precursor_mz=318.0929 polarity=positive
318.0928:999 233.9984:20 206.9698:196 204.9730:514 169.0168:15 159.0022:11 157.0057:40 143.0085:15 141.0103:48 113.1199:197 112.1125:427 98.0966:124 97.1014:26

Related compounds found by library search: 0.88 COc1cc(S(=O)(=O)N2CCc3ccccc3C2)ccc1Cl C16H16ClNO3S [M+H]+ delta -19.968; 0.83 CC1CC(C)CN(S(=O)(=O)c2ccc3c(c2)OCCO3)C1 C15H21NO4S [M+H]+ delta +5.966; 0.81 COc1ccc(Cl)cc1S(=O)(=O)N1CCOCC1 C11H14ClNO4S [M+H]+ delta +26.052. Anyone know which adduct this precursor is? [M+H]+. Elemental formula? C14H20ClNO3S. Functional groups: methoxy, sulfonamide, benzene ring, piperidine, aryl chloride. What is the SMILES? COc1cc(S(=O)(=O)N2CC(C)CC(C)C2)ccc1Cl. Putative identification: 1-(4-chloro-3-methoxybenzenesulfonyl)-3,5-dimethylpiperidine. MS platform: Bruker timsTOF Pro 2. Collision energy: 20 eV. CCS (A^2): 169.7.
